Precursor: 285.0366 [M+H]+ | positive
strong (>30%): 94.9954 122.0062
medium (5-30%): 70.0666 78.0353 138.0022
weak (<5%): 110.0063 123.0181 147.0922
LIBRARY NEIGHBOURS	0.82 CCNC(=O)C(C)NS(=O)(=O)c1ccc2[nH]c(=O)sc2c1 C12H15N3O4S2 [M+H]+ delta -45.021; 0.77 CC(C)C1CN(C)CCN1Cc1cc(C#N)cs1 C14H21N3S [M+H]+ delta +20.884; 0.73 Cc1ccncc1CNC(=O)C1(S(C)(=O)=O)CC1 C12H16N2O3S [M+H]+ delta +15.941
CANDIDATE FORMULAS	C11H4N6O4 (-0.3 ppm), C11H12N2O3S2 (+1.4 ppm), C8H8ClF3N4O2 (+1.9 ppm), C11H7ClF2N4O (+5.9 ppm), C10H9ClN4O4 (-6.7 ppm); 60 CHNOPSFCl formulas within 10 ppm
FORMULA	C11H12N2O3S2
FRAGMENTS	122.0062 C6H4NS+, 70.0666 C4H8N+
RDBE	7
SMILES	CC1(NS(=O)(=O)c2ccc3[nH]c(=O)sc3c2)CC1
NAME	N-(1-methylcyclopropyl)-2-oxo-2,3-dihydro-1,3-benzothiazole-6-sulfonamide
INSTRUMENT	Bruker timsTOF Pro 2
COLLISION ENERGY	60 eV
CCS	224.2
